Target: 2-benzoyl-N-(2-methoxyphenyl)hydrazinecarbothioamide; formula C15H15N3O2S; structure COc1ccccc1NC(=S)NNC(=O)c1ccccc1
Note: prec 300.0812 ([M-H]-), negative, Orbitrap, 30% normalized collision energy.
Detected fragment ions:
Product m/z | INTENSITY
117.0452 | 7
126.0108 | 9
135.0556 | 100
147.0555 | 17
163.0325 | 4
251.0687 | 3
266.0924 | 12
